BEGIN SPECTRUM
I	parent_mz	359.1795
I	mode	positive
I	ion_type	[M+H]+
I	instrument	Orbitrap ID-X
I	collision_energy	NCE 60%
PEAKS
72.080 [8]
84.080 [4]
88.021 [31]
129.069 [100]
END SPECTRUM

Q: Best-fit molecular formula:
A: C20H26N2O2S
Q: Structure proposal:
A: O=C(C1CSCN1C(=O)CC1CCc2ccccc2C1)N1CCCC1
